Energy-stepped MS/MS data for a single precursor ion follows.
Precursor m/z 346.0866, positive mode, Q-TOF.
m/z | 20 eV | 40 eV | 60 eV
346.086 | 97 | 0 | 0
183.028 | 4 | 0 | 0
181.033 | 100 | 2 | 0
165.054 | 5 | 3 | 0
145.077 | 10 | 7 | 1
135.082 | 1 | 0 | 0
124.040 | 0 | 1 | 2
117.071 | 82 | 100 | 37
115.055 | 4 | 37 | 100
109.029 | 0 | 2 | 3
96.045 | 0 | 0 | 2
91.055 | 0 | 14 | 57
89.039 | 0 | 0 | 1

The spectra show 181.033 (C9H9O2S+) as the strongest signal at low energy, with 115.055 (C9H7+) taking its place at high energy.
1. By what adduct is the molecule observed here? [M+H]+
2. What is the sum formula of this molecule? C16H15N3O4S
3. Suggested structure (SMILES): c1cc2c(cc1S(=O)(=O)Nc1nnc(-c3ccoc3C)o1)CCC2
4. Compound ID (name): N-[5-(2-methylfuran-3-yl)-1,3,4-oxadiazol-2-yl]-2,3-dihydro-1H-indene-5-sulfonamide
